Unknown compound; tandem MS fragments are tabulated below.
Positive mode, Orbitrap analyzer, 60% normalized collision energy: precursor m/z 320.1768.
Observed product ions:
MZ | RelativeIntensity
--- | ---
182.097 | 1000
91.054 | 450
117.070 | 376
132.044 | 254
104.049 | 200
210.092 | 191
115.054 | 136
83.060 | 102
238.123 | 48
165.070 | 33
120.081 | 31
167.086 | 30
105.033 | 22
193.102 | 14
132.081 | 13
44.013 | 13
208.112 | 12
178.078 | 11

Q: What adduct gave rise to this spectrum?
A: [M+H]+
Q: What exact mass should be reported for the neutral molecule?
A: 319.1685
Q: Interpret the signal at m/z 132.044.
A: C8H6NO+
Q: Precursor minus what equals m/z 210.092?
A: C6H10N2
Q: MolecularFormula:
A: C20H21N3O
Q: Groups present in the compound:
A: amide, benzene ring, imidazole
Q: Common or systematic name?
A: Imidafenacin
Q: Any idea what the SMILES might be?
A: Cc1nccn1CCC(C(N)=O)(c1ccccc1)c1ccccc1
